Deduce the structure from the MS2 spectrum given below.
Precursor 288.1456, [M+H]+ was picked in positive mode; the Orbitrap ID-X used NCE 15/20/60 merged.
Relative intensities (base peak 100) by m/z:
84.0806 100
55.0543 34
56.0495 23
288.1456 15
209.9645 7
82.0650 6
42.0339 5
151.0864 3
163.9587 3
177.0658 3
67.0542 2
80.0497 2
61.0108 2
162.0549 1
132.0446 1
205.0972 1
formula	C14H17N5O2
smiles	O=C(Nc1ccccc1O)c1cn(C2CCNCC2)nn1
